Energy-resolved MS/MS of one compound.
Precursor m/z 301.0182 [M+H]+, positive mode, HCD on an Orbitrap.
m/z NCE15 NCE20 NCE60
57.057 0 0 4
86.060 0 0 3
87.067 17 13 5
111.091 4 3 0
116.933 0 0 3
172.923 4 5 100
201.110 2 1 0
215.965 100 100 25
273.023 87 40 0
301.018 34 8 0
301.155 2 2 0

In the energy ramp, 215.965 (C7H7BrNO2+) starts as the base peak and 172.923 (C5H2BrO2+) ends as it.
Fragments	273.023 C10H14BrN2O2+; 215.965 C7H7BrNO2+; 172.923 C5H2BrO2+; 87.067 C4H9NO+
Formula	C11H13BrN2O3
Smiles	CCC1C(=O)NCCN1C(=O)c1ccc(Br)o1
Name	4-[(5-bromofuran-2-yl)carbonyl]-3-ethylpiperazin-2-one
